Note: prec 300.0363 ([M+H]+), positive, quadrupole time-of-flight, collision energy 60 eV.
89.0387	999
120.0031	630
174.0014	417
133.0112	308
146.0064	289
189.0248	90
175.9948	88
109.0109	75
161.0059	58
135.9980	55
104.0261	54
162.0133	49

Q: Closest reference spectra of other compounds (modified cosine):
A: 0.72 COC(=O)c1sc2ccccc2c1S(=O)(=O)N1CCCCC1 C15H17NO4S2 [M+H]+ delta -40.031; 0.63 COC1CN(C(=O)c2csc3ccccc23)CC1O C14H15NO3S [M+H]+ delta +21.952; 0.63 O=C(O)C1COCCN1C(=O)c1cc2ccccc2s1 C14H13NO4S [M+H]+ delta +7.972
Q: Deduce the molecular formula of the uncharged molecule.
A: C12H13NO4S2
Q: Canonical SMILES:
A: COC(=O)c1sc2ccccc2c1S(=O)(=O)N(C)C
